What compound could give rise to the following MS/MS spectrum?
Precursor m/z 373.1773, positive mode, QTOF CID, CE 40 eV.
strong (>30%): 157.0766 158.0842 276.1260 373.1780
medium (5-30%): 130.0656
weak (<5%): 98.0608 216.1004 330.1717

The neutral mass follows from [M+H]+ as 373.1773 - 1.0073 = 372.1700 Da.
Within 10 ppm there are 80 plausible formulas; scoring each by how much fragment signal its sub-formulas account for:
C21H20N6O +0.4 ppm, 100%
C13H24N8O3S +2.2 ppm, 99%
C18H21FN6O2 -2.6 ppm, 100%
C11H26FN6O5P +3.7 ppm, 100%
Tied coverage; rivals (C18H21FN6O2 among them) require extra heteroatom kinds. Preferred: C21H20N6O, +0.4 ppm, RDBE 15.
Assign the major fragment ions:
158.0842 C10H10N2+, loss of C11H11N4O
157.0766 C10H9N2+, loss of C11H12N4O
Substructures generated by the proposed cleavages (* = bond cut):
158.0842 *Cc1ccc(-n2ccnc2)cc1
157.0766 *Cc1ccc(-n2ccnc2)cc1
Pretty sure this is N(Cc1ccc(-n2ccnc2)cc1)c1ccc(-c2nc(CC)cc(=O)[nH]2)cn1 - formula checks out as C21H20N6O.
